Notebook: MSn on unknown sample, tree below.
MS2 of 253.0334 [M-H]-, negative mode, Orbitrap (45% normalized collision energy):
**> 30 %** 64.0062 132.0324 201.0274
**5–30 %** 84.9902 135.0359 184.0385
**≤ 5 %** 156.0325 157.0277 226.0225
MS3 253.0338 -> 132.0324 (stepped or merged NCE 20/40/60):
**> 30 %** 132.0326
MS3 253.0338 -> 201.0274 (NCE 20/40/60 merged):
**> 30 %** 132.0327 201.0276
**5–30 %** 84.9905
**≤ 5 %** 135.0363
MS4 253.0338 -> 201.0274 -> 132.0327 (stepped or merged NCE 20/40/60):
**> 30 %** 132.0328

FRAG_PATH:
C10H4F3N4O- -(C2N2)-> C8H4F3N2O-
FORMULA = C10H5F3N4O
CLASS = Benzene and substituted derivatives / Phenylhydrazines
SMILES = C(F)(F)(F)Oc1ccc(NN=C(C#N)C#N)cc1
NAME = FCCP
